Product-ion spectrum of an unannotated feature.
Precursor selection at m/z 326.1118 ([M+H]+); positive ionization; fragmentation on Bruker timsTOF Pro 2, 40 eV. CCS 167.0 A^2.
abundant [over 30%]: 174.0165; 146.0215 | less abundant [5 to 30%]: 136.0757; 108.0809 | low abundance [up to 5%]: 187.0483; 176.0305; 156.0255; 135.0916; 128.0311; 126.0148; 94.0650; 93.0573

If [M+H]+ is correct, the neutral compound is 326.1118 - 1.0073 = 325.1045 Da.
Formula: C15H14F3N3O2, +2.2 ppm, RDBE 9 (one of 59 candidates at 10 ppm).
Fragment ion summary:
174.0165 C7H3F3NO+, loss of C8H12N2O
146.0215 C6H3F3N+, loss of C9H12N2O2
136.0757 C8H10NO+, loss of C7H5F3N2O
108.0809 C7H10N+, loss of C8H5F3N2O2
Explained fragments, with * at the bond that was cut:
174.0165 *C(=O)c1ccc(C(F)(F)F)nc1
146.0215 *c1ccc(C(F)(F)F)nc1
136.0757 *CCCC(*)c1cc(C)no1
ID: Cc1cc(C2CCCN2C(=O)c2ccc(C(F)(F)F)nc2)on1  FORMULA: C15H14F3N3O2
